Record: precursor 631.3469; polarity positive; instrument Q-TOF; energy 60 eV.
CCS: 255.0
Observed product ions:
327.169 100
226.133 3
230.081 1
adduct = [2M+Na]+
formula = C17H24N2O3
smiles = COCc1ccccc1C(=O)NCC1CN(C2CC2)CCO1
